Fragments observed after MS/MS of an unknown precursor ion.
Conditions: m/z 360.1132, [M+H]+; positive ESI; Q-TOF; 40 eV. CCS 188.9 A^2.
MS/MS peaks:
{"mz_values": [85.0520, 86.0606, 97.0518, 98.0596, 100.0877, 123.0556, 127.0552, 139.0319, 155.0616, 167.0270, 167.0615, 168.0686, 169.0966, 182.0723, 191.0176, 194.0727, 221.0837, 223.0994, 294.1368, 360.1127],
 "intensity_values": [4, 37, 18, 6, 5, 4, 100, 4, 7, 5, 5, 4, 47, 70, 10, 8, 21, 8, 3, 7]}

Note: [M+H]+ assumed; M = 360.1132 - 1.0073 = 359.1059 Da.
Tolerance 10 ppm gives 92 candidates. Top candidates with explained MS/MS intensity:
C13H18FN5O4S -1.2 ppm, 100%
C16H17N5O3S +2.0 ppm, 100%
C14H22N3O4PS -2.6 ppm, 100%
Same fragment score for C16H17N5O3S and C13H18FN5O4S; reported formula C16H17N5O3S (error +2.0 ppm, RDBE 11).
Product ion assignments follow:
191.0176 C10H7O2S+, loss of C6H11N5O
127.0552 C10H7+, loss of C6H11N5O3S
97.0518 C3H5N4+, loss of C13H13NO3S
86.0606 C4H8NO+, loss of C12H10N4O2S
85.0520 C2H5N4+, loss of C14H13NO3S
In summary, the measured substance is CN(C)C(=O)Cn1cnc(NS(=O)(=O)c2ccc3ccccc3c2)n1, of composition C16H17N5O3S.
